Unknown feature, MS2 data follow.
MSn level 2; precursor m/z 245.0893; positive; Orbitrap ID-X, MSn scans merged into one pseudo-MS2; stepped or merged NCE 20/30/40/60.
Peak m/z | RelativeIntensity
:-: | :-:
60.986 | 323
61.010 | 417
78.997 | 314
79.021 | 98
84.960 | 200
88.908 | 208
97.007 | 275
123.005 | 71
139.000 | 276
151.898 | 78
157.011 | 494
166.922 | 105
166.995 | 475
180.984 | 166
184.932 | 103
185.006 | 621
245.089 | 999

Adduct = [M+Na]+
Formula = C11H14N2O3
Smiles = CC(C)NC(=O)Nc1cccc(C(=O)O)c1
